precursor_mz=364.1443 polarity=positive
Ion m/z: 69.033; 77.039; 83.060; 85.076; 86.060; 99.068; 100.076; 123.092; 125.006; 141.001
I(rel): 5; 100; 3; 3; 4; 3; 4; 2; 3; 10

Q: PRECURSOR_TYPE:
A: [M+H]+
Q: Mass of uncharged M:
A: 363.1365
Q: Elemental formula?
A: C16H21N5O3S
Q: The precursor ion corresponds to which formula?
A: C16H22N5O3S+
Q: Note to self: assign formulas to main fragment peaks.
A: 141.001 C6H5O2S+, 100.076 C5H10NO+, 86.060 C4H8NO+, 77.039 C6H5+, 69.033 C4H5O+
Q: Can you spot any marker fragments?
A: 77.039 = phenyl
Q: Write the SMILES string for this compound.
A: CC(Cn1cncn1)C(=O)N1CCN(S(=O)(=O)c2ccccc2)CC1
Q: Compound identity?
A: 1-[4-(benzenesulfonyl)piperazin-1-yl]-2-methyl-3-(1H-1,2,4-triazol-1-yl)propan-1-one
Q: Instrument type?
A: Bruker timsTOF Pro 2
Q: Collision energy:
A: 60 eV
Q: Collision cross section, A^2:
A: 174.1
